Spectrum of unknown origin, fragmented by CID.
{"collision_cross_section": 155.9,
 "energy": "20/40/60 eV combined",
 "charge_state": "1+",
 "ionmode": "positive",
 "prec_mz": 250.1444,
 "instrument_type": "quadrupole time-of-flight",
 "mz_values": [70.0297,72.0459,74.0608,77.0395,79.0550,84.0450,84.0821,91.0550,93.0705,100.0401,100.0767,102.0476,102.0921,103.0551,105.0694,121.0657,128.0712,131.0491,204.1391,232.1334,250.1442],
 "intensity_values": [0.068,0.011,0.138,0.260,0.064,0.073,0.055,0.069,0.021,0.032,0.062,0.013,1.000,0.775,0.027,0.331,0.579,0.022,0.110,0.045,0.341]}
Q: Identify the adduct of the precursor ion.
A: [M+H]+
Q: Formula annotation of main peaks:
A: 128.0712 C6H10NO2+, 103.0551 C8H7+, 102.0921 C5H12NO+
Q: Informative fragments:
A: 91.0550 = benzyl/tropylium, 77.0395 = phenyl
Q: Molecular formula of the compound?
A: C14H19NO3
Q: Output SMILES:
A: O=C(C(O)Cc1ccccc1)N1CCCOCC1
